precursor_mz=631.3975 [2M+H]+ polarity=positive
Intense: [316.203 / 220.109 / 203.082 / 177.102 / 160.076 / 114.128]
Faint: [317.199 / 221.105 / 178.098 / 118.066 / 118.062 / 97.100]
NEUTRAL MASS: 315.1947
FORMULA: C18H25N3O2
SMILES: N(CC1CC(=O)Nc2ccccc21)C(=O)NCC1(CCC)CC1
INSTRUMENT: Bruker timsTOF Pro 2
COLLISION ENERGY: 40 eV
CCS: 248.8
